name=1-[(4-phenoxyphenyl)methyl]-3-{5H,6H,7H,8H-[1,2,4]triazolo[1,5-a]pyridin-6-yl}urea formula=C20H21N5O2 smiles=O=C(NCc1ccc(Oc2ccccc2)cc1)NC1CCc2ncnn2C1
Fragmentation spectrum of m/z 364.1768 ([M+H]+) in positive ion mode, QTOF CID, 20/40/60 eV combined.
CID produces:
* 77.0392 | 4
* 107.0499 | 4
* 115.0549 | 3
* 129.0706 | 3
* 153.0705 | 7
* 154.0778 | 4
* 155.0863 | 19
* 165.0773 | 10
* 183.0815 | 100
* 194.1047 | 2
* 364.1775 | 50
Ion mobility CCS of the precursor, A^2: 183.8
